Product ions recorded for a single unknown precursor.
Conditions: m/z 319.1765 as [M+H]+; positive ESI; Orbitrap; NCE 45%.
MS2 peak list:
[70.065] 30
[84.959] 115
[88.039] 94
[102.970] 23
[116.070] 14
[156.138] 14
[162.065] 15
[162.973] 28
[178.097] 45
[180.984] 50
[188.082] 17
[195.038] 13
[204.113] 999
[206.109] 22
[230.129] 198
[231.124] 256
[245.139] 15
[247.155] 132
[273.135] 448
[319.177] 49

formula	C16H22N4O3
smiles	CCOC(=O)N1CCN(c2ncc3c(n2)CC(C)CC3=O)CC1
